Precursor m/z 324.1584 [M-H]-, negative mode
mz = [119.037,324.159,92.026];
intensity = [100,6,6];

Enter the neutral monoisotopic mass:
325.1651
Formula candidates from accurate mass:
C16H19N7O (+1.7 ppm), C15H29ClFNOS (+4.4 ppm), C11H25FN5O3P (-6.9 ppm); 32 CHNOPSFCl formulas within 10 ppm
Formula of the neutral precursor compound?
C16H19N7O
Ring/double-bond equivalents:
11
Elucidated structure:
Cc1c(C2C(CNc3nccnc3C#N)CC(=O)N2C)cnn1C
MS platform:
Bruker timsTOF Pro 2
CE:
40 eV
Collision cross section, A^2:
178.3
